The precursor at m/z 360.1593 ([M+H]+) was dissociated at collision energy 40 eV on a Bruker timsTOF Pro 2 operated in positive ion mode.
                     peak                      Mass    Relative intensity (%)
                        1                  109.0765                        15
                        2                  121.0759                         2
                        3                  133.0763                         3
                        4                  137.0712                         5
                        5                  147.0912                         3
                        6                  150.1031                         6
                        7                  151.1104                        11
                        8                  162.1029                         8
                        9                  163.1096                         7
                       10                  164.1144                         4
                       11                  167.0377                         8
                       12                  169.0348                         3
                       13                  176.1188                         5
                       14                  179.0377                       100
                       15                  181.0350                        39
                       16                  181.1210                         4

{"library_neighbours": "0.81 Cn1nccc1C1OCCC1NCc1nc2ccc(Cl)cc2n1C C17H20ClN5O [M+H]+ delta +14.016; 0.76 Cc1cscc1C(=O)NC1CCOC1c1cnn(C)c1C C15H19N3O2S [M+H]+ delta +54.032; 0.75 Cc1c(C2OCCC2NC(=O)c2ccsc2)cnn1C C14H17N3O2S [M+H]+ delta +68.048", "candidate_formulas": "C23H21NO3 (-0.3 ppm), C18H22ClN5O (+2.0 ppm), C11H18F5N7O (+7.6 ppm), C9H23F2N9S2 (+9.6 ppm), C20H25NO3S (-9.7 ppm); 67 CHNOPSFCl formulas within 10 ppm", "formula": "C18H22ClN5O", "precursor_ion": "C18H23ClN5O+", "smiles": "Cc1c(C2OCCC2NCc2nc3cc(Cl)ccc3n2C)cnn1C"}
